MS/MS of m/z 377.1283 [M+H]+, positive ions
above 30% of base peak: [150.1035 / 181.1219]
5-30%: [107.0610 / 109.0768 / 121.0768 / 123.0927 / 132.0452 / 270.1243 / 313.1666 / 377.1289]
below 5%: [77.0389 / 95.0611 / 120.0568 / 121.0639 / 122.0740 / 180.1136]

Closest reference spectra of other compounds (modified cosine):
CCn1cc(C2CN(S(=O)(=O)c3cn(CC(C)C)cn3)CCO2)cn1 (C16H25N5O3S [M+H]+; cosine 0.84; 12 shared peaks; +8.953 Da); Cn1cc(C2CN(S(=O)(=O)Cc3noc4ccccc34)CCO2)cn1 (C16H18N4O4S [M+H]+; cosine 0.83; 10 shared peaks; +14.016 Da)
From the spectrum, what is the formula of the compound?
C17H20N4O4S
Library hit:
3-({[2-(1-ethyl-1H-pyrazol-4-yl)morpholin-4-yl]sulfonyl}methyl)-1,2-benzoxazole
Best-matching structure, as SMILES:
CCn1cc(C2CN(S(=O)(=O)Cc3noc4ccccc34)CCO2)cn1
Instrument:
Bruker timsTOF Pro 2
Energy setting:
20/40/60 eV combined
CCS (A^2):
187.1
